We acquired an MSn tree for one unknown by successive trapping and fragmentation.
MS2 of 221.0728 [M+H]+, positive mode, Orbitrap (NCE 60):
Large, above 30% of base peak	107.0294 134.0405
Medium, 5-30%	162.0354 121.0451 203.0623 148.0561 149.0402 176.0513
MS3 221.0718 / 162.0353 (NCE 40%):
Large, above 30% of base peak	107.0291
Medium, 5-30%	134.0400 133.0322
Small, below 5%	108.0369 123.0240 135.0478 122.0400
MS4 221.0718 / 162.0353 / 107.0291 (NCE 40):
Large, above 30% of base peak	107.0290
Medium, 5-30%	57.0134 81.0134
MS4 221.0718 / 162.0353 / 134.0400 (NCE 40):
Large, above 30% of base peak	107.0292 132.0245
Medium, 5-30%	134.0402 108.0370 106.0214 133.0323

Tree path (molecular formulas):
C11H10FN2O2+, minus C2H5NO gives C9H5FNO+, minus C2HNO gives C7H4F+
C11H10FN2O2+, minus C2H5NO gives C9H5FNO+, minus CO gives C8H5FN+
Question: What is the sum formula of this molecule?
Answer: C11H9FN2O2
Question: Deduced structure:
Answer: Cn1cncc1-c1cc(F)ccc1C(=O)O
